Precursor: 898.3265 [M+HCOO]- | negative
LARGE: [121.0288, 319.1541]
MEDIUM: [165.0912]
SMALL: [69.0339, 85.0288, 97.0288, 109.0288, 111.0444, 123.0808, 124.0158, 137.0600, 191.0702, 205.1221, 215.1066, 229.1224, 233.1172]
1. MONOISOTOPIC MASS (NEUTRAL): 853.3310
2. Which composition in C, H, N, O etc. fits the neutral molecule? C47H51NO14
3. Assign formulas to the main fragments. 319.1541 C18H23O5-, 165.0912 C10H13O2-, 121.0288 C7H5O2-, 111.0444 C6H7O2-, 97.0288 C5H5O2-
4. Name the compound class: Prenol lipids / Diterpenoids
5. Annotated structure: C1(OC(=O)c2ccccc2)C2C3(OC(C)=O)COC3CC(O)C2(C)C(=O)C(OC(C)=O)C2=C(C)C(OC(=O)C(O)C(NC(=O)c3ccccc3)c3ccccc3)CC1(O)C2(C)C
6. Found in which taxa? Taxus cuspidata, Taxus baccata, Taxus brevifolia, Taxus wallichiana, among others
7. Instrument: Orbitrap ID-X
8. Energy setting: 60% (normalized)
